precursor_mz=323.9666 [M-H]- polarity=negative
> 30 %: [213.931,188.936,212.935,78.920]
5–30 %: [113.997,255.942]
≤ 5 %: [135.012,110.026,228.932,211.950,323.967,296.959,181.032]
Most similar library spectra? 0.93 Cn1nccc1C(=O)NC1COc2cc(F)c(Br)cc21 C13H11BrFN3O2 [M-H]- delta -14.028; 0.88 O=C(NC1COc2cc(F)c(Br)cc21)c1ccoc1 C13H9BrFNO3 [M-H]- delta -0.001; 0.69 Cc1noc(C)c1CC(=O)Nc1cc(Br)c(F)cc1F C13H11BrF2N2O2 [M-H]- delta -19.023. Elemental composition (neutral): C13H9BrFNO3. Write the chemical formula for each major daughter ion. 255.942 C9H4BrFNO2-, 213.931 C7H2BrFNO-, 212.935 C8H3BrFO-, 188.936 C6H3BrFO-, 78.920 Br-. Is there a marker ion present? 78.920 = bromide. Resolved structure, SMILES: O=C(NC1COc2cc(F)c(Br)cc21)c1ccco1. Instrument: Bruker timsTOF Pro 2. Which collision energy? 40 eV. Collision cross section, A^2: 162.2.
